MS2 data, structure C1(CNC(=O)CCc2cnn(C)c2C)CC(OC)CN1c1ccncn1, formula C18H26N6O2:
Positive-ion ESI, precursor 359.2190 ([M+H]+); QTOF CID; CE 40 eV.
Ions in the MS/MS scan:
82.0658	5	C5H8N+
96.0561	4	C4H6N3+
109.0766	51	C6H9N2+
120.0561	7	C6H6N3+
151.0742	3	C9H11O2+
151.0871	6	C8H11N2O+
152.0832	9	C7H10N3O+
160.0873	44	C9H10N3+
168.1135	2	C8H14N3O+
177.1137	6	C9H13N4+
192.1140	100	C10H14N3O+
209.1404	34	C10H17N4O+
327.1921	3	C17H23N6O+
359.2201	8	C18H27N6O2+
CCS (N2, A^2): 180.1
